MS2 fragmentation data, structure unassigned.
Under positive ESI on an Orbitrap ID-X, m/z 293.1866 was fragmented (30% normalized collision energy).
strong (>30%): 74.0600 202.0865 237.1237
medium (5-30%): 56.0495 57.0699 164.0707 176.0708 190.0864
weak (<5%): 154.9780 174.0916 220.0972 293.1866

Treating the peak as [M+H]+ leaves a neutral of 293.1866 - 1.0073 = 292.1793 Da.
Candidates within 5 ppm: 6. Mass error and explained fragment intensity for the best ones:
C9H24N8OS -0.2 ppm, 34%
C13H25FN2O4 -1.8 ppm, 34%
C16H24N2O3 +2.2 ppm, 75%
C14H26F2N2S +2.9 ppm, 38%
Alternative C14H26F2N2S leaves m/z 74.0600 unexplained; C16H24N2O3 annotates it as C3H8NO+.
best_formula=C16H24N2O3 ppm_error=+2.2 rdbe=6
Reading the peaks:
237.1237 C12H17N2O3+, loss of butene (C4H8)
202.0865 C12H12NO2+, loss of C4H13NO
190.0864 C11H12NO2+, loss of C5H13NO
176.0708 C10H10NO2+, loss of C6H15NO
174.0916 C11H12NO+, loss of C5H13NO2
164.0707 C9H10NO2+, loss of C7H15NO
74.0600 C3H8NO+, loss of C13H17NO2
57.0699 C4H9+, loss of C12H16N2O3; butyl cation
56.0495 C3H6N+, loss of C13H19NO3
Cleaved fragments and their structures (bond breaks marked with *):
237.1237 *NCC(O)COc1cccc2c1CCC(=O)N2
202.0865 *CC(*)COc1cccc2c1CCC(=O)N2
190.0864 *C(*)COc1cccc2c1CCC(=O)N2
176.0708 *COc1cccc2c1CCC(=O)N2
This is Carteolol (C16H24N2O3): CC(C)(C)NCC(O)COc1cccc2c1CCC(=O)N2
